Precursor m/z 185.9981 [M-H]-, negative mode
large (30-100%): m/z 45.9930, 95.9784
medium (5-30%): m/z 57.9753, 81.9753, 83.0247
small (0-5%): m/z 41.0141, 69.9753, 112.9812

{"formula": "C5H5N3O3S", "groups": "amide, nitro, thiazole", "name": "Nithiamide", "smiles": "[N+](=O)([O-])c1cnc(NC(C)=O)s1", "instrument": "Orbitrap ID-X", "collision_energy": "NCE 60%"}
